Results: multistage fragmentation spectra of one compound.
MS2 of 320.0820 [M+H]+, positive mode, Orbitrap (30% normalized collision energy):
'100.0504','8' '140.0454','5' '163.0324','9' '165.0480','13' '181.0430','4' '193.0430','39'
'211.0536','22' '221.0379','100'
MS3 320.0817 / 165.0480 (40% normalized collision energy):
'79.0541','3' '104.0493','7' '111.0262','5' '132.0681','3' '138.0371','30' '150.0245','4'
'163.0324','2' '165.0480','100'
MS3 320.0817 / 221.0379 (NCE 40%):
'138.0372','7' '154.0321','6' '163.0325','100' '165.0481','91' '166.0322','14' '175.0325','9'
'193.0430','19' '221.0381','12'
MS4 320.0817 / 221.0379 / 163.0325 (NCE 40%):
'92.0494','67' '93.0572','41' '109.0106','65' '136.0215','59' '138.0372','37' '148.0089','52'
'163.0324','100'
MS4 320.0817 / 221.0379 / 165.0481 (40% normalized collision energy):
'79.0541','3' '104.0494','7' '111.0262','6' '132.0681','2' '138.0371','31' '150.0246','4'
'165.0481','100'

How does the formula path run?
C13H14N5O3S+, minus C5H5N3O3 gives C8H9N2S+
C13H14N5O3S+, minus C3H5N3O gives C10H9N2O2S+, minus C2H2O2 gives C8H7N2S+
C13H14N5O3S+, minus C3H5N3O gives C10H9N2O2S+, minus C2O2 gives C8H9N2S+
Which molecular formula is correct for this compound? C13H13N5O3S. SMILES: Cc1noc(NC(=O)Cn2cnc3sc(C)c(C)c3c2=O)n1.
